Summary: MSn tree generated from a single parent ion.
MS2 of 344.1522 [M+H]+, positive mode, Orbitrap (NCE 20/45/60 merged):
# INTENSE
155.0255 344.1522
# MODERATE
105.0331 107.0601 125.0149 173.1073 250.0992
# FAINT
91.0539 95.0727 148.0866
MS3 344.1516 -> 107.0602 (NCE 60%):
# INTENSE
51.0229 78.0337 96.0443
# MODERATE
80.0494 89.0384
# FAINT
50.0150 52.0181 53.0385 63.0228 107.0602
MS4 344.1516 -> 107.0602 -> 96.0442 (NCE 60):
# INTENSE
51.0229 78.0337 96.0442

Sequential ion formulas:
C19H23ClN3O+ -(C13H16ClNO)-> C6H7N2+
Formula	C19H22ClN3O
Smiles	COc1cccc(CN2CCC3CN(c4ccccn4)CC32)c1Cl
